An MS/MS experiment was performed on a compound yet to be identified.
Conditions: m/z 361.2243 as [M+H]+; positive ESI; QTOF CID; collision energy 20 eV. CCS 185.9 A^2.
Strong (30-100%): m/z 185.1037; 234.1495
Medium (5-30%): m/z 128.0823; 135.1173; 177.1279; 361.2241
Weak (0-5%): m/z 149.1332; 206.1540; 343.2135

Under [M+H]+, neutral M equals 361.2243 - 1.0073 = 360.2170 Da.
How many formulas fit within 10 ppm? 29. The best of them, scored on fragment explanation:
C12H28N10OS +0.5 ppm, 100%
C16H29FN4O4 -0.7 ppm, 100%
C19H28N4O3 +2.5 ppm, 100%
C15H24N10O +9.9 ppm, 100%
Equally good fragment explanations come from C19H28N4O3 and C15H24N10O. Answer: C19H28N4O3, with +2.5 ppm error and RDBE 8.
Assigned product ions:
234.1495 C14H20NO2+, loss of C5H9N3O
185.1037 C7H13N4O2+, loss of C12H16O
177.1279 C12H17O+, loss of C7H12N4O2
135.1173 C10H15+, loss of C9H14N4O3
128.0823 C5H10N3O+, loss of C14H19NO2
Fragment-to-structure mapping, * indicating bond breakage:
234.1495 *C(=O)CNC(=O)CC12CC3CC(CC(C3)C1)C2
185.1037 *NCC(=O)NC(C)c1nc(C)no1
177.1279 *C(=O)CC12CC3CC(CC(C3)C1)C2
135.1173 *C12CC3CC(CC(C3)C1)C2
Result: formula C19H28N4O3, SMILES Cc1noc(C(C)NC(=O)CNC(=O)CC23CC4CC(CC(C4)C2)C3)n1
